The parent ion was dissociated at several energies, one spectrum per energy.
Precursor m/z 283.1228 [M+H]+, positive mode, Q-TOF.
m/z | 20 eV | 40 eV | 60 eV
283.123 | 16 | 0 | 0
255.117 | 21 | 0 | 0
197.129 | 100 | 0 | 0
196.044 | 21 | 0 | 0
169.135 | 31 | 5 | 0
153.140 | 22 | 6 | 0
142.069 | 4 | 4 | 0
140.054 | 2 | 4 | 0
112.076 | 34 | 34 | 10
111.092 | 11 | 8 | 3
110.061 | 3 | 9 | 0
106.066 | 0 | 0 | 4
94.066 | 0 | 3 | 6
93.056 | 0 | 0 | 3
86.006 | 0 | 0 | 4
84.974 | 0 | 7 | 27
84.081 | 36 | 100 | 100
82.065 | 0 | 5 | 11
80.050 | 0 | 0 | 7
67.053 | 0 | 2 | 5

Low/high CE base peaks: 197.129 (C10H17N2O2+) / 84.081 (C5H10N+).
Fragments	197.129 C10H17N2O2+; 169.135 C9H17N2O+; 153.140 C9H17N2+; 112.076 C6H10NO+; 111.092 C6H11N2+; 84.081 C5H10N+; 82.065 C5H8N+
Formula	C12H18N4O2S
Smiles	CCCNC(=O)C1CCCN(C(=O)c2cnns2)C1
